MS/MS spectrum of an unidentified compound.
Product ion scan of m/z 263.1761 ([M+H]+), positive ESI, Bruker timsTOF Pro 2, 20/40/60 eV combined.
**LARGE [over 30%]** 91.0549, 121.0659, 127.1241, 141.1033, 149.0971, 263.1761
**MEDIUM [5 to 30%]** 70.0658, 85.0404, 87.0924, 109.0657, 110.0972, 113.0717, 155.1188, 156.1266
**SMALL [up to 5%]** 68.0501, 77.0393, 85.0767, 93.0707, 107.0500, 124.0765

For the [M+H]+ case the neutral comes to 263.1761 - 1.0073 = 262.1688 Da.
Mass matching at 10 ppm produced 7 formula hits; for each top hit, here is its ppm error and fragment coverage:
C12H23FN2O3 -1.7 ppm, 49%
C15H22N2O2 +2.7 ppm, 100%
C10H23ClN6 +5.9 ppm, 51%
C8H19FN8O +8.5 ppm, 72%
C15H22N2O2 (+2.7 ppm, RDBE 6) gives the best fit to the product ions.
The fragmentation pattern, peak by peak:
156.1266 C8H16N2O+, loss of C7H7O
155.1188 C8H15N2O+, loss of C7H8O
149.0971 C10H13O+, loss of C5H10N2O
141.1033 C7H13N2O+, loss of C8H10O
127.1241 C7H15N2+, loss of C8H8O2
121.0659 C8H9O+, loss of C7H14N2O
113.0717 C5H9N2O+, loss of C10H14O
91.0549 C7H7+, loss of C8H16N2O2
87.0924 C4H11N2+, loss of C11H12O2
Product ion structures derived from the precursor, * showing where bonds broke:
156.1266 *C(CC)C(=O)N1CCC(N)C1
155.1188 *C(CC)C(=O)N1CCC(N)C1
149.0971 *C(CC)Oc1cccc(C)c1
141.1033 *CC(*)C(=O)N1CCC(N)C1
Formula C15H22N2O2 - structure CCC(Oc1cccc(C)c1)C(=O)N1CCC(N)C1.
